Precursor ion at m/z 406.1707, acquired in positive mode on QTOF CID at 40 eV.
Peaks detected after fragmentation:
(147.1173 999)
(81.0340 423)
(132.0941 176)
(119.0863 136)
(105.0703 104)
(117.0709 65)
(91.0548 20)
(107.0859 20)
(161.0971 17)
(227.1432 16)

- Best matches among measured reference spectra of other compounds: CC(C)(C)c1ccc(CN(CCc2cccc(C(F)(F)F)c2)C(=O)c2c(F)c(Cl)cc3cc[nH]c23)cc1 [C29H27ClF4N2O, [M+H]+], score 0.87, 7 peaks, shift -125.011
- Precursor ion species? [M+H]+
- Molecular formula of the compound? C22H23N5OS
- Characteristic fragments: 91.0548 = benzyl/tropylium
- Structure, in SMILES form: CC(C)(C)c1ccc(CSc2nnc(-c3cnccn3)n2Cc2ccco2)cc1
- Compound: 2-(5-{[(4-tert-butylphenyl)methyl]sulfanyl}-4-[(furan-2-yl)methyl]-4H-1,2,4-triazol-3-yl)pyrazine
